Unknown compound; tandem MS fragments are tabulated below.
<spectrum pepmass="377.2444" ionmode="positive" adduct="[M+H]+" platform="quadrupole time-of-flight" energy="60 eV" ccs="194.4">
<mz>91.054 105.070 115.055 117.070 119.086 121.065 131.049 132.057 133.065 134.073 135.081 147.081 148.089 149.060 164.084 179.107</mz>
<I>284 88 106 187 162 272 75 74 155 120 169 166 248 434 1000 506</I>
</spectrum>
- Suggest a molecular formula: C21H32N2O4
- Deduced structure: COc1cc(C)c(C(C)NC(=O)CN2CCOC3(CCCC3)C2)cc1OC
